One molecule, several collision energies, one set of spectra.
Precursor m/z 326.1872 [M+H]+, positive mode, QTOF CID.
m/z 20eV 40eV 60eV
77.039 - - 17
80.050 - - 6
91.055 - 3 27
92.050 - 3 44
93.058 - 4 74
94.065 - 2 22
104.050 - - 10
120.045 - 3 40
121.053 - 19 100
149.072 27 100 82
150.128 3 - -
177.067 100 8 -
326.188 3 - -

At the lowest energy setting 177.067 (C9H9N2O2+) is the base peak; at the highest, 121.053 (C7H7NO+) is.
fragments: 177.067 C9H9N2O2+; 149.072 C8H9N2O+; 121.053 C7H7NO+; 120.045 C7H6NO+; 94.065 C6H8N+; 93.058 C6H7N+; 92.050 C6H6N+; 77.039 C6H5+
formula: C19H23N3O2
smiles: CC(C)(CNC(=O)Cn1nc(C2CC2)ccc1=O)c1ccccc1
